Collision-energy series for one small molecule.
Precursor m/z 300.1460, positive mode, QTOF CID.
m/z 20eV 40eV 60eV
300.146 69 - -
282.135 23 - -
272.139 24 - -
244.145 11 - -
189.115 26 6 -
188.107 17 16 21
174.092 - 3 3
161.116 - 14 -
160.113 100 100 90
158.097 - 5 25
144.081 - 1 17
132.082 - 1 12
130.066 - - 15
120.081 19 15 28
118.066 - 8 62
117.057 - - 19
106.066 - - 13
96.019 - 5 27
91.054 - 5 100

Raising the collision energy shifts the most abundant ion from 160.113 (C11H14N+) to 91.054 (C7H7+).
Question: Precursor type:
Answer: [M+H]+
Question: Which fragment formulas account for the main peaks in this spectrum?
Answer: 282.135 C15H16N5O+, 188.107 C12H14NO+, 160.113 C11H14N+, 158.097 C11H12N+, 144.081 C10H10N+, 132.082 C9H10N+, 130.066 C9H8N+, 120.081 C8H10N+
Question: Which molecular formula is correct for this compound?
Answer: C15H17N5O2
Question: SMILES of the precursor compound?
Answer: Cc1ccc(N2CCCC(NC(=O)c3c[nH]nn3)C2=O)cc1
Question: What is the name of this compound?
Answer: N-[1-(4-methylphenyl)-2-oxopiperidin-3-yl]-1H-1,2,3-triazole-4-carboxamide
